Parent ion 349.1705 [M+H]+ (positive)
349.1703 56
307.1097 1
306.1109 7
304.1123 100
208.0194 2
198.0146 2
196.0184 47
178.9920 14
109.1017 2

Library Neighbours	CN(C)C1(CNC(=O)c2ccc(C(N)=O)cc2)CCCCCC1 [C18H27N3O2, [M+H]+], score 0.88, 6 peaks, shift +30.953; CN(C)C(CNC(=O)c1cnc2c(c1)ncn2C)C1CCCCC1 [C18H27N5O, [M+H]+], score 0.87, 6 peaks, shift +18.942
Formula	C17H24N4O2S
Fragments	304.1123 C15H18N3O2S+; 178.9920 C7H3N2O2S+
Smiles	CN(C)C1(CNC(=O)c2cnc3sccn3c2=O)CCCCCC1
Instrument	Bruker timsTOF Pro 2
Collision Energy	20 eV
Ccs	183.6
